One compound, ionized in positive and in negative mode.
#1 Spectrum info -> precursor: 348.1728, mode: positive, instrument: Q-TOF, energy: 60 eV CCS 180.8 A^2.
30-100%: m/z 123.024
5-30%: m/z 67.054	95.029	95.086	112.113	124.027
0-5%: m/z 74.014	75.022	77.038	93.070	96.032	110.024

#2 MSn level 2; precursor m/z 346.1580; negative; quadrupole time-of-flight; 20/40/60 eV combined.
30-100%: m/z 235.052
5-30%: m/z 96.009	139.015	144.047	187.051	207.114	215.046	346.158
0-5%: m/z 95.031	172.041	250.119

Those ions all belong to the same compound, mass 347.1655 from 348.1728 as [M+H]+, 347.1653 from 346.1580 as [M-H]-.
Formula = C18H22FN3O3
Fragments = from the [M+H]+ precursor, 123.024 C7H4FO+, 112.113 C7H14N+, 95.086 C7H11+, 95.029 C6H4F+, 67.054 C5H7+
Smiles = NC(=O)CC(NC(=O)c1ccccc1F)C(=O)N1CCCC2(CC2)C1
